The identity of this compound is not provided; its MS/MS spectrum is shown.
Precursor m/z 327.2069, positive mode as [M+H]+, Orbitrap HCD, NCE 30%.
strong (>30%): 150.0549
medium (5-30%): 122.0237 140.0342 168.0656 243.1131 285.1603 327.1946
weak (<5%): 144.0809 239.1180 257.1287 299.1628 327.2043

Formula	C20H26N2O2
Smiles	CCOc1ncccc1C(=O)Nc1c(C(C)C)cccc1C(C)C
Name	N-(2,6-diisopropylphenyl)-2-ethoxynicotinamide
